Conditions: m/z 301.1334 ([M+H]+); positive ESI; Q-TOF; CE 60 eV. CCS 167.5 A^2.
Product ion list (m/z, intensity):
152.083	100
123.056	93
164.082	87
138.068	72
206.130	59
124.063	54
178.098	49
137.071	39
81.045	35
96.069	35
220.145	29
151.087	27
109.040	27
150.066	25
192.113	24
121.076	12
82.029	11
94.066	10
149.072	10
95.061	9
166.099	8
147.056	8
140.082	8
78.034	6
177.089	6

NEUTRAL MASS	300.1256
CANDIDATE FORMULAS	C12H17F5N2O (+0.1 ppm), C12H20N4O3S (+1.7 ppm), C10H17FN8S (-6.6 ppm); 37 CHNOPSFCl formulas within 10 ppm
FORMULA	C12H20N4O3S
GROUPS	methoxy; sulfonamide; pyrrolidine; pyrimidine
SMILES	COc1nc(C)cc(N2CC(C)C(CS(N)(=O)=O)C2)n1
NAME	rac-[(3R,4R)-1-(2-methoxy-6-methylpyrimidin-4-yl)-4-methylpyrrolidin-3-yl]methanesulfonamide
